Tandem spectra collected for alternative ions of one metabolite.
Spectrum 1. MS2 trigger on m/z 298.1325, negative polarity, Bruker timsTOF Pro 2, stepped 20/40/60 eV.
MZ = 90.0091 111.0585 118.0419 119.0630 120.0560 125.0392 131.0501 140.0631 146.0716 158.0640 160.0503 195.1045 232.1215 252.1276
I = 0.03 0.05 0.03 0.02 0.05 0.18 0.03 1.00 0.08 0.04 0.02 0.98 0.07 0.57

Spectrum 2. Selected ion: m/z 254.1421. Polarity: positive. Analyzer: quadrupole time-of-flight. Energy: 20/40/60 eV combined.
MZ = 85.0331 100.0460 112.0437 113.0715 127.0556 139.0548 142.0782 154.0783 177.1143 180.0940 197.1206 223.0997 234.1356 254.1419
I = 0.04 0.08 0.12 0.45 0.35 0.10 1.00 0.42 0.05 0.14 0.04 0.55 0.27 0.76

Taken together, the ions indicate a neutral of 253.1343 from 298.1325 as [M+HCOO]-, 253.1348 from 254.1421 as [M+H]+.
- Identify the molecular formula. C11H16FN5O
- Formula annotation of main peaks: from the [M+HCOO]- precursor, 252.1276 C11H15FN5O-; 195.1045 C9H12FN4-; 146.0716 C8H8N3-; 140.0631 C6H7FN3-; 120.0560 C6H6N3-
- Any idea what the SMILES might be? c1(N2CC(NC(=O)NC)C2)ncnc(CC)c1F
- Name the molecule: 1-[1-(6-ethyl-5-fluoropyrimidin-4-yl)azetidin-3-yl]-3-methylurea
